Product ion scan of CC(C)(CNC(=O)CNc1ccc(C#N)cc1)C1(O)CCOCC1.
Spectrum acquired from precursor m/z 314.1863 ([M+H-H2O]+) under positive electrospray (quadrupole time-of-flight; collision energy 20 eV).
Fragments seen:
131.061;1.00 [C8H7N2+]
188.082;0.98 [C10H10N3O+]
314.187;0.71 [C18H24N3O2+]
121.102;0.39 [C9H13+]
95.086;0.20 [C7H11+]
284.176;0.17 [C17H22N3O+]
156.139;0.15 [C9H18NO+]
296.176;0.12 [C18H22N3O+]
CCS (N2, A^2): 186.8
